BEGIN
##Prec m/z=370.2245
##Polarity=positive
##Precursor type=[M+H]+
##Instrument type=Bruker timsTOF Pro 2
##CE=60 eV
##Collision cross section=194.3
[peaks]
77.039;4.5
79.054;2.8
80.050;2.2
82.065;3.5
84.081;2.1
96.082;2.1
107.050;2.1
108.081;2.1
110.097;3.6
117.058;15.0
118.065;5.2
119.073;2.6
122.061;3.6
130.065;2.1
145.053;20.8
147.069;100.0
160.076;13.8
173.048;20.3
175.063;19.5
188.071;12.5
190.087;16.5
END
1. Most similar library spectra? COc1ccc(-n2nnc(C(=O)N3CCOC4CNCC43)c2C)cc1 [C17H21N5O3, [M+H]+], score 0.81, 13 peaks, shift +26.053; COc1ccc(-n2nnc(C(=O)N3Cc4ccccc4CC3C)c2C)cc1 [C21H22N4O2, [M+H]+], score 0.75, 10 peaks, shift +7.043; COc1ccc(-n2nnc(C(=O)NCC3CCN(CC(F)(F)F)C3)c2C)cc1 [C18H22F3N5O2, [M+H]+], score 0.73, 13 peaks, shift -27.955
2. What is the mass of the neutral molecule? 369.2165
3. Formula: C20H27N5O2
4. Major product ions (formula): 175.063 C8H7N4O+, 147.069 C7H7N4+, 118.065 C8H8N+, 117.058 C8H7N+, 77.039 C6H5+
5. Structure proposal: CCN1CCC2CCC(C1)N2C(=O)c1nnn(-c2ccc(OC)cc2)c1C
